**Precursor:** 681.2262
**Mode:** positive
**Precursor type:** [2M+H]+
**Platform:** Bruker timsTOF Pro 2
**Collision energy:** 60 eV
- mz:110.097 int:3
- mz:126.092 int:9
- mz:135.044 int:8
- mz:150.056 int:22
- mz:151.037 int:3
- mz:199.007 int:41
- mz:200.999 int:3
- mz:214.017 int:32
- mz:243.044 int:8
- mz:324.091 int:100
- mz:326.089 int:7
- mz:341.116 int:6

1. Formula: C15H20N2O5S
2. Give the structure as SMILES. COc1ccc(S(=O)(=O)N2CCC3(CCOC3)C2)cc1C(N)=O
